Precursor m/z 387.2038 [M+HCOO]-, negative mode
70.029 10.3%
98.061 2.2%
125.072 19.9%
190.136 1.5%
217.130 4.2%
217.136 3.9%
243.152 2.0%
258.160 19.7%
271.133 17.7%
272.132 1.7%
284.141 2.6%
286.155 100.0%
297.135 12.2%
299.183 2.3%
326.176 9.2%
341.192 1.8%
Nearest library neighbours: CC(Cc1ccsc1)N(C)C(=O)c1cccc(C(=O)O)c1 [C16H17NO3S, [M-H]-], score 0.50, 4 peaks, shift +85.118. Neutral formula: C19H26N4O2. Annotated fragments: 297.135 C16H17N4O2-; 286.155 C16H20N3O2-; 217.136 C13H17N2O-; 125.072 C6H9N2O-; 70.029 C3H4NO-. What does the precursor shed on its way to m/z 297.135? C4H10O2. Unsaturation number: 9. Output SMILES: CCc1noc(C)c1NC(=O)NC1CN(Cc2ccccc2)CC1C. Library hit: 1-(1-benzyl-4-methylpyrrolidin-3-yl)-3-(3-ethyl-5-methyl-1,2-oxazol-4-yl)urea. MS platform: Bruker timsTOF Pro 2. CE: 40 eV. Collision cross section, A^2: 200.8.
